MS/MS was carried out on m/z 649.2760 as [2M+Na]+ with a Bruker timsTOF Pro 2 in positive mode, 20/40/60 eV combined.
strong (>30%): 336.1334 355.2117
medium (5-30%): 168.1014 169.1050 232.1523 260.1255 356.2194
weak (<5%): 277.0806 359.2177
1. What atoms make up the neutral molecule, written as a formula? C17H19N3O3
2. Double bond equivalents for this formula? 10
3. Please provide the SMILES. n1cccn1-c1ccc(C(=O)N(CC(C)C(=O)O)C2CC2)cc1
4. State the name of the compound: 3-{N-cyclopropyl-1-[4-(1H-pyrazol-1-yl)phenyl]formamido}-2-methylpropanoic acid
